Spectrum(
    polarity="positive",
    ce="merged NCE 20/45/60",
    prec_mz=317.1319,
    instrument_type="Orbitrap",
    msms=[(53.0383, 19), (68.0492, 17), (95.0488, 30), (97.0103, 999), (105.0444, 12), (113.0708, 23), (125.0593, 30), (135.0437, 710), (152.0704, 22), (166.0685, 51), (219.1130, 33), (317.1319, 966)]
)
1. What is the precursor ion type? [M+H]+
2. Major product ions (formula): 166.0685 C9H12NS+; 135.0437 C8H7O2+; 97.0103 C5H5S+
3. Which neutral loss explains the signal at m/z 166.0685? C8H9NO2
4. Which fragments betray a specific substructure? 135.0437 = methylenedioxybenzyl or methoxybenzoyl
5. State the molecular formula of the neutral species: C17H20N2O2S
6. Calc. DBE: 9
7. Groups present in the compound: amide, methoxy, tertiary amine, benzene ring, pyrrolidine, thiophene
8. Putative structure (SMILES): C1C(NC(=O)c2ccc(OC)cc2)CCN1Cc1ccsc1
